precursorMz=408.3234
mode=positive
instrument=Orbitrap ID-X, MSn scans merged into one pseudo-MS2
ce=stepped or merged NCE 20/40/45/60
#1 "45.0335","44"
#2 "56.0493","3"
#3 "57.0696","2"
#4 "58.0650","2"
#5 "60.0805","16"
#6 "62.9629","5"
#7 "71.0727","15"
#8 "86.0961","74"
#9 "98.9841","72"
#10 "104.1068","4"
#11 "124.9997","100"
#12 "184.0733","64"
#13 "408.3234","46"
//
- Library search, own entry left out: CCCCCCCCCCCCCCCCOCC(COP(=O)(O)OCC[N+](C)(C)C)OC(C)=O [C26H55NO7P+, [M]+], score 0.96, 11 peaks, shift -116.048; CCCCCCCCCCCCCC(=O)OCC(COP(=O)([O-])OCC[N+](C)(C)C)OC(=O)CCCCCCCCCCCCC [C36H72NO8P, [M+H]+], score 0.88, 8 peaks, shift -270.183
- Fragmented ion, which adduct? [M]+
- Best-fit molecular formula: C21H47NO4P+
- Assign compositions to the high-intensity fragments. 124.9997 C2H6O4P+, 98.9841 H4O4P+, 86.0961 C5H12N+
- Indicative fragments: 184.0733 = phosphocholine head group, 104.1068 = choline, 60.0805 = protonated trimethylamine, 58.0650 = dimethyliminium
- Structural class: Organonitrogen compounds / Quaternary ammonium salts
- NP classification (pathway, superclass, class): Fatty acids; Glycerophospholipids
- Which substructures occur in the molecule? quaternary ammonium, phosphate, long alkyl chain
- Chemical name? Miltefosine
- Which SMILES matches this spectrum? CCCCCCCCCCCCCCCCOP(=O)(O)OCC[N+](C)(C)C
- Taxa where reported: Xenorhabdus nematophila, Carica papaya
